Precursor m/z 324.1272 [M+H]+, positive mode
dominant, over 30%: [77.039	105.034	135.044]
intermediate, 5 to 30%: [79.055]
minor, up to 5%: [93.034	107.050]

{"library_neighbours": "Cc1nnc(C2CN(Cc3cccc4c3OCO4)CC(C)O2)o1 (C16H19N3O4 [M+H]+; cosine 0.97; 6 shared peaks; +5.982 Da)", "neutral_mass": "323.1191", "formula": "C16H21NO4S", "fragments": "135.044 C8H7O2+; 105.034 C7H5O+; 79.055 C6H7+; 77.039 C6H5+", "smiles": "O=S1(=O)CCC2(CCCN(Cc3cccc4c3OCO4)C2)C1", "instrument": "Bruker timsTOF Pro 2", "collision_energy": "60 eV", "ccs": "169.8"}
